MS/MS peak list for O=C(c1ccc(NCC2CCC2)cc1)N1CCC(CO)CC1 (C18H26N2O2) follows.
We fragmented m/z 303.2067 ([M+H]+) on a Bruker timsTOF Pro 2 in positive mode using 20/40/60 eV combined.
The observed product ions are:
65.0393:2[C5H5+] 92.0502:16[C6H6N+] 117.0583:3[C8H7N+] 120.0453:25[C7H6NO+] 142.0871:3[C7H12NO2+] 160.0767:18[C10H10NO+] 188.1080:100[C12H14NO+] 303.2076:59[C18H27N2O2+]
Ion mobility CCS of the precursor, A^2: 183.2
